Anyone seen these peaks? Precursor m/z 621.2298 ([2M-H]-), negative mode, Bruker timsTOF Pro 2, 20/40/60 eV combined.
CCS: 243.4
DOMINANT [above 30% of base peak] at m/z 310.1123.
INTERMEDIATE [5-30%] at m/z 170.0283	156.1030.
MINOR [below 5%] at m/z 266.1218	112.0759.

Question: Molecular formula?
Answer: C15H21NO4S
Question: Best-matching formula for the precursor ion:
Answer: C30H41N2O8S2-
Question: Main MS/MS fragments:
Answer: 310.1123 C15H20NO4S-, 170.0283 C7H8NO2S-, 156.1030 C8H14NO2-
Question: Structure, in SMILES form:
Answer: CC1CCC(CCC(=O)NC(CC(=O)O)c2cccs2)O1
